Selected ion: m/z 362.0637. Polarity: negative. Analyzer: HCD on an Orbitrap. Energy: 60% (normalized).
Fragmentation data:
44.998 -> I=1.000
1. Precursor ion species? [M+HCOO]-
2. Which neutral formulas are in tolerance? C12H11ClF3N5 (0.0 ppm), C15H15N3OS2 (-0.5 ppm), C8H12FN9S2 (+4.4 ppm), C16H16NO2PS (+4.9 ppm); 34 CHNOPSFCl formulas within 5 ppm
3. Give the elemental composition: C12H11ClF3N5
4. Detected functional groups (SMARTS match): pyrazole, pyrimidine, trifluoromethyl, aryl chloride
5. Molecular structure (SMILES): c1c(N2CC(Cn3cc(Cl)cn3)C2)ncnc1C(F)(F)F
